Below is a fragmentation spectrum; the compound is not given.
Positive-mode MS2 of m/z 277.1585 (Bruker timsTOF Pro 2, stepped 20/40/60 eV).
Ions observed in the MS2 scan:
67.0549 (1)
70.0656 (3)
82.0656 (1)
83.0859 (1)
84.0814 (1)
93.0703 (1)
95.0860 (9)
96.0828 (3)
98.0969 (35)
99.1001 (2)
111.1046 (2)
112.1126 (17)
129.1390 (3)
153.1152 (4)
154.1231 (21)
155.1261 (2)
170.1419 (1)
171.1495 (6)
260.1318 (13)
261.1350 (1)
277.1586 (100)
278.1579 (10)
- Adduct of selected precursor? [M+H]+
- Predicted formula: C12H24N2O3S
- Tentative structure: CC1CCCNC1CNC(=O)CS(=O)(=O)C(C)C
- Name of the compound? N-[(3-methylpiperidin-2-yl)methyl]-2-(propane-2-sulfonyl)acetamide
